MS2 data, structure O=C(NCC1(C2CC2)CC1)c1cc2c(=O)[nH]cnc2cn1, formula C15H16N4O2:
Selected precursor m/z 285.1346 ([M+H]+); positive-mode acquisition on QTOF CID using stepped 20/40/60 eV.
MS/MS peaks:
• 146.036 1.00 "C7H4N3O+"
• 174.031 0.44 "C8H4N3O2+"
• 191.057 0.43 "C8H7N4O2+"
• 95.087 0.18 "C7H11+"
• 285.135 0.16 "C15H17N4O2+"
• 118.041 0.09 "C6H4N3+"
• 267.124 0.07 "C15H15N4O+"
• 203.057 0.06 "C9H7N4O2+"
• 76.019 0.05 "C5H2N+"
• 91.030 0.05
• 164.046 0.04
• 103.030 0.03
• 119.025 0.03
• 229.073 0.02 "C11H9N4O2+"
